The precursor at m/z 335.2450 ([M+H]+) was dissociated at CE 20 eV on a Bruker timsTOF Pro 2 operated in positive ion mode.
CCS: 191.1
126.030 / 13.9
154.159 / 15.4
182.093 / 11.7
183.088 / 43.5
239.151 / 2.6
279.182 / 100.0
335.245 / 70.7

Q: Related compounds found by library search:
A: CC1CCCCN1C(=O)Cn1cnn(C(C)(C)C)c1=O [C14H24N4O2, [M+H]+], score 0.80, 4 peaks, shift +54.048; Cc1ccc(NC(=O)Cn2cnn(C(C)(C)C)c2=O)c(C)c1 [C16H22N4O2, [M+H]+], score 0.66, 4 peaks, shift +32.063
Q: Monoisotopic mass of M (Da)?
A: 334.2369
Q: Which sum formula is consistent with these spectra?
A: C18H30N4O2
Q: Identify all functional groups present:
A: amide
Q: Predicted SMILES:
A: C1(C)CCC(N(C(=O)Cn2cnn(C(C)(C)C)c2=O)C2CC2)CC1
Q: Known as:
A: 2-(1-tert-butyl-5-oxo-4,5-dihydro-1H-1,2,4-triazol-4-yl)-N-cyclopropyl-N-(4-methylcyclohexyl)acetamide
